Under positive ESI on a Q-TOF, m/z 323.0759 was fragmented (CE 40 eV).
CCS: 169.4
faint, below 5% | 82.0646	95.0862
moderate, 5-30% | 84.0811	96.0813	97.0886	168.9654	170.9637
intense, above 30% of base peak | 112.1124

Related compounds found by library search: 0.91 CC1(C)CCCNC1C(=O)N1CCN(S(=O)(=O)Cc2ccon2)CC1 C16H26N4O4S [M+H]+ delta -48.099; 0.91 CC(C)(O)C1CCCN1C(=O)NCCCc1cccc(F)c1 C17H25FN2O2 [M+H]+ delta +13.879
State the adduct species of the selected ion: [M+H-H2O]+
Which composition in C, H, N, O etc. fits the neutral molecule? C15H21BrN2O2
Note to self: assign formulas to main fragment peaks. 168.9654 C7H6Br+, 112.1124 C7H14N+, 97.0886 C6H11N+, 96.0813 C6H10N+, 84.0811 C5H10N+
What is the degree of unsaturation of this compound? 6
What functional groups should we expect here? alcohol; urea; benzene ring; pyrrolidine; aryl bromide
Proposed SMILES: CC(C)(O)C1CCCN1C(=O)NCc1ccc(Br)cc1
